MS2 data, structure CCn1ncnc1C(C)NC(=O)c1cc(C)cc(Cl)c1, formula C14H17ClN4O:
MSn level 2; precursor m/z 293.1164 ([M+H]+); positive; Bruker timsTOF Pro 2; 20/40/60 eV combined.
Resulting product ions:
(89.040, 0.13) (C7H5+); (96.057, 0.24) (C4H6N3+); (98.072, 0.03) (C4H8N3+)
(99.001, 0.08); (124.088, 0.31) (C6H10N3+); (125.016, 0.74) (C7H6Cl+)
(153.011, 1.00) (C8H6ClO+); (293.117, 0.45) (C14H18ClN4O+)
Ion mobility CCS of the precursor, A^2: 172.6
